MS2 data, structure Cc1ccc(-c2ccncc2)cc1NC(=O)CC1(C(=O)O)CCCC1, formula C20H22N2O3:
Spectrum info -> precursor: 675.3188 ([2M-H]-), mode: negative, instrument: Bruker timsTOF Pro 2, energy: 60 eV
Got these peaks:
below 5%: 109.065. 5-30%: 293.166, 319.146, 337.155. above 30% of base peak: 153.057, 183.093.
CCS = 261.9
